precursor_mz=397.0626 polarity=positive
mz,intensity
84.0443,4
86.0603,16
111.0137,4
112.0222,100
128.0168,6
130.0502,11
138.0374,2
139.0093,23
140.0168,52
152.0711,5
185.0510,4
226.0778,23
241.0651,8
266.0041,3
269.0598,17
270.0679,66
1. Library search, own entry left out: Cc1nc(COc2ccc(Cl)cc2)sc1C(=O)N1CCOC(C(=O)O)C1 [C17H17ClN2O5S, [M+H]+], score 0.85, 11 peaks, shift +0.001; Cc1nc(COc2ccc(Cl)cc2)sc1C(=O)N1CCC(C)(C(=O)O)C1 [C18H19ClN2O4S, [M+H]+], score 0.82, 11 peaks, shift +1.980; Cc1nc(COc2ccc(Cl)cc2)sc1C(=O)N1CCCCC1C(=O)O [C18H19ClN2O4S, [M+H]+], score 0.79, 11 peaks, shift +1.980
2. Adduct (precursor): [M+H]+
3. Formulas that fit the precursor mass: C16H14F5O4P (+0.9 ppm), C17H17ClN2O5S (+1.6 ppm), C14H12F4N2O7 (-6.9 ppm), C13H13ClN8O3S (+8.4 ppm); 230 CHNOPSFCl formulas within 10 ppm
4. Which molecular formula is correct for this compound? C17H17ClN2O5S
5. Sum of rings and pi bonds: 10
6. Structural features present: carboxylic acid; amide; benzene ring; morpholine; thiazole; aryl chloride
7. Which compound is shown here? 4-{2-[(4-chlorophenoxy)methyl]-4-methyl-1,3-thiazole-5-carbonyl}morpholine-3-carboxylic acid
8. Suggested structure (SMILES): Cc1nc(COc2ccc(Cl)cc2)sc1C(=O)N1CCOCC1C(=O)O
9. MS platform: Bruker timsTOF Pro 2
10. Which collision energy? 40 eV
11. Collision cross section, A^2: 197.2
